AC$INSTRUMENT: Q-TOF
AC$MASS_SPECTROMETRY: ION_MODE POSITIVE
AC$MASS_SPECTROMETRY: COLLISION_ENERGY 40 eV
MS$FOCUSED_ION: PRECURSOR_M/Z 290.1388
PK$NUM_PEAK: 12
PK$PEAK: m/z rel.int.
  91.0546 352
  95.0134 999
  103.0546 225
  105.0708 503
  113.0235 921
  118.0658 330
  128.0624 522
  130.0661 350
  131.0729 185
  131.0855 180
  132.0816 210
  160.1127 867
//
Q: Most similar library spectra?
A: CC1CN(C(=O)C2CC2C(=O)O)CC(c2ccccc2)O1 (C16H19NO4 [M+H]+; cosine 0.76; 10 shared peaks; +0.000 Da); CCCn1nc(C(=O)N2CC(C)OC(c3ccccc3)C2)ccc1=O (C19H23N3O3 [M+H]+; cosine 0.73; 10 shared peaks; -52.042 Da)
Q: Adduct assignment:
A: [M+H]+
Q: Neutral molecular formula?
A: C16H19NO4
Q: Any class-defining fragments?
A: 91.0546 = benzyl/tropylium
Q: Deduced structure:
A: C1C(C)OC(c2ccccc2)CN1C(=O)C1(C(=O)O)CC1
